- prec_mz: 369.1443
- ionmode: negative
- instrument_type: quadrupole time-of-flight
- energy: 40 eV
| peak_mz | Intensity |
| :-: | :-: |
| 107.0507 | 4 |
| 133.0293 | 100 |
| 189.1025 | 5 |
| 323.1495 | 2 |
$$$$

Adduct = [M+HCOO]-
Neutral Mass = 324.1474
Formula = C19H20N2O3
Fragments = 189.1025 C11H13N2O-; 133.0293 C8H5O2-; 107.0507 C7H7O-
Smiles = Cc1ccccc1C1C(=O)NCCN1C(=O)Cc1cccc(O)c1
